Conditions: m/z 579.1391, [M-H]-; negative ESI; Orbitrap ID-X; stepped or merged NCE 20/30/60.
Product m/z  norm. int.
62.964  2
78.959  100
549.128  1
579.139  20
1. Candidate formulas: C28H20N8O7 (+1.5 ppm), C23H26FN6O9P (-3.3 ppm), C18H26FN8O11P (+3.6 ppm), C21H31ClFN6O6PS (+4.8 ppm); 427 CHNOPSFCl formulas within 5 ppm
2. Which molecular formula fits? C23H26FN6O9P
3. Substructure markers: 78.959 = metaphosphate
4. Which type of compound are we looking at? Aniline and substituted anilines
5. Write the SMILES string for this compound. COc1cc(Nc2ncc(F)c(Nc3ccc4c(n3)N(COP(=O)(O)O)C(=O)C(C)(C)O4)n2)cc(OC)c1OC
6. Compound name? Fostamatinib
